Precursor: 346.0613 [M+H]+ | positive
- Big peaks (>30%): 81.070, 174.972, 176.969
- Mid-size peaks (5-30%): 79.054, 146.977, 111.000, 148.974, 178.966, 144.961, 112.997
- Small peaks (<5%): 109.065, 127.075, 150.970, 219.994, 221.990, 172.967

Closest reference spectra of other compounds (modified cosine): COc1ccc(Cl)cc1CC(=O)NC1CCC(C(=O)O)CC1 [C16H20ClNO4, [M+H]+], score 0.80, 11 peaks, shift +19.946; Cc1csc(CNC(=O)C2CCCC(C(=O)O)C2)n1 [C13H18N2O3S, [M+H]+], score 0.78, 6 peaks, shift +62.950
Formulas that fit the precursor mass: C15H17Cl2NO4 (+1.6 ppm), C11H9F6N3O3 (-2.3 ppm), C8H14Cl2FN7O3 (+6.1 ppm), C10H14ClF6NO3 (-7.6 ppm); 105 CHNOPSFCl formulas within 10 ppm
Which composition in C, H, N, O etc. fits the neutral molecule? C15H17Cl2NO4
Identify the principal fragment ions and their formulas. 174.972 C7H5Cl2O+, 146.977 C6H5Cl2+, 144.961 C6H3Cl2+, 111.000 C6H4Cl+, 109.065 C7H9O+, 81.070 C6H9+, 79.054 C6H7+
Suggested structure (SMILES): O=C(COc1cc(Cl)ccc1Cl)NC1CCC(C(=O)O)CC1
Molecule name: 4-[2-(2,5-dichlorophenoxy)acetamido]cyclohexane-1-carboxylic acid
Instrument: Bruker timsTOF Pro 2
Collision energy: 40 eV
CCS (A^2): 185.5
